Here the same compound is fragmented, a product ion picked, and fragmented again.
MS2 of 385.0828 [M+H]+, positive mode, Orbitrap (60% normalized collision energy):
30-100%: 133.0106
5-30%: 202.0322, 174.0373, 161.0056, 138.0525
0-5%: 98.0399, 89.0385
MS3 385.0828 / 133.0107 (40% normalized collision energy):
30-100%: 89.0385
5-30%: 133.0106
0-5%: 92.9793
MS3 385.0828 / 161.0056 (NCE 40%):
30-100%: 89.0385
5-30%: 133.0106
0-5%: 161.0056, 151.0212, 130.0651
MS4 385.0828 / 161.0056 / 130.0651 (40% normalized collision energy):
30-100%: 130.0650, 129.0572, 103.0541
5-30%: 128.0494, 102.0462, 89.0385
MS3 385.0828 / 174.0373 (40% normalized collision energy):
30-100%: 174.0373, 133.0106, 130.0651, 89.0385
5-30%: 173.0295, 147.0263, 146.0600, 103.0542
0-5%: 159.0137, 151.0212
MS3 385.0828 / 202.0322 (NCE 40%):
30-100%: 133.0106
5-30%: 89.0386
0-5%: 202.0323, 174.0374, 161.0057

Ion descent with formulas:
C17H16F3N2O3S+, minus C6H8F3NO2 gives C11H8NOS+
FORMULA	C17H15F3N2O3S
SMILES	Cc1nc(-c2ccccc2)c(C(=O)N2CC(C(=O)O)C(C(F)(F)F)C2)s1
